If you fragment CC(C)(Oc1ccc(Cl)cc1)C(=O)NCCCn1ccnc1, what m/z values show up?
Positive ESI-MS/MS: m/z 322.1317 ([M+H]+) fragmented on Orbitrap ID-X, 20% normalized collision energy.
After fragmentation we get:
mass_to_charge = { 126.0911, 127.0989, 195.1363, 254.0939, 322.1311 };
h = { 13, 43, 8, 100, 55 };
